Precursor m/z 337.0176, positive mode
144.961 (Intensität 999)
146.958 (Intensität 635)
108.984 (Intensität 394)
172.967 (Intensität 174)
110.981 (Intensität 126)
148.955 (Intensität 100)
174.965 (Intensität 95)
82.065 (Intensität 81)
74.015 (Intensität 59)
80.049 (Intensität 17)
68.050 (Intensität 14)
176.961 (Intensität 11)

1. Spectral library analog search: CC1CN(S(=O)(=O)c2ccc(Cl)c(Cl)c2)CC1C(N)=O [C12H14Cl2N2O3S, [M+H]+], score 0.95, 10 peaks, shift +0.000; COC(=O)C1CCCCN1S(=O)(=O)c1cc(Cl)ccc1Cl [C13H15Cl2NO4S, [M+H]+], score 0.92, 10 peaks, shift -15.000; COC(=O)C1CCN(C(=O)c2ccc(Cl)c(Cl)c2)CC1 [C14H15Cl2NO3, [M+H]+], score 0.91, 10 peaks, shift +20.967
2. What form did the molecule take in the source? [M+H]+
3. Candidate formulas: C12H14Cl2N2O3S (+0.3 ppm), C10H4N6O8 (+3.8 ppm), C13H15Cl2O4P (+5.4 ppm), C12H9N4O4PS (+6.3 ppm); 117 CHNOPSFCl formulas within 10 ppm
4. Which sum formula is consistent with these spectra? C12H14Cl2N2O3S
5. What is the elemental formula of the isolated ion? C12H15Cl2N2O3S+
6. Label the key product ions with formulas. 144.961 C6H3Cl2+; 108.984 C6H2Cl+; 82.065 C5H8N+; 74.015 C6H2+
7. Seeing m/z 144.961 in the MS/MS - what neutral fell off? C6H12N2O3S
8. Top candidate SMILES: NC(=O)C1CCN(S(=O)(=O)c2ccc(Cl)c(Cl)c2)CC1
9. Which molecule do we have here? 1-(3,4-dichlorobenzenesulfonyl)piperidine-4-carboxamide
10. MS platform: Bruker timsTOF Pro 2
11. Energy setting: 60 eV
12. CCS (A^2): 168.3
